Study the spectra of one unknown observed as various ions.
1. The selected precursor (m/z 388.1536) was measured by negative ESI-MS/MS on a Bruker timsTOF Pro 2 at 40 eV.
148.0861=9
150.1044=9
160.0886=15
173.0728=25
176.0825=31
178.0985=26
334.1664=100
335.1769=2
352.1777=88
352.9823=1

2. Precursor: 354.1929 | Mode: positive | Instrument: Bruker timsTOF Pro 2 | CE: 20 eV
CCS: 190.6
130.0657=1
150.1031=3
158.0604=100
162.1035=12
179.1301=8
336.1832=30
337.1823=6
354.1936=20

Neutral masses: 353.1842 from 388.1536 as [M+Cl]-, 353.1856 from 354.1929 as [M+H]+.
Q: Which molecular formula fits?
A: C19H23N5O2
Q: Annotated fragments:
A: from the [M+Cl]- precursor, 352.1777 C19H22N5O2-, 334.1664 C19H20N5O-, 178.0985 C9H12N3O-, 176.0825 C9H10N3O-, 173.0728 C10H9N2O-
Q: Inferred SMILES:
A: Cc1nnc(C2CC(O)C(CNC(=O)c3ccc4ccn(C)c4c3)C2)[nH]1
